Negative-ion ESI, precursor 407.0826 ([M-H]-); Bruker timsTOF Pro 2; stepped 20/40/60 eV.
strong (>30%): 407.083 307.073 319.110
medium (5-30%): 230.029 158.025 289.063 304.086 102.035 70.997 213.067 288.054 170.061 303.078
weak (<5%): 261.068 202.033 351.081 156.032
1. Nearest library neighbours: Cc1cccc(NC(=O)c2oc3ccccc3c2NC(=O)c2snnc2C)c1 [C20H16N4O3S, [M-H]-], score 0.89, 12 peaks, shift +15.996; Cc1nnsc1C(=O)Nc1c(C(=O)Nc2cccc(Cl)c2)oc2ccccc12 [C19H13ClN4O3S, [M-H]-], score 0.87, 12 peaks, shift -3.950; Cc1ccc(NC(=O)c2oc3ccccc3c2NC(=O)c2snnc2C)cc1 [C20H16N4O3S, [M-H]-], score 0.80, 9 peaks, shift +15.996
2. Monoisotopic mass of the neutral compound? 408.0892
3. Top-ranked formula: C20H16N4O4S
4. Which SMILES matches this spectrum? O=C(Nc1ccc(OC)cc1)c1oc2ccccc2c1NC(=O)c1snnc1C
5. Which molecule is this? N-{2-[(4-methoxyphenyl)carbamoyl]-1-benzofuran-3-yl}-4-methyl-1,2,3-thiadiazole-5-carboxamide
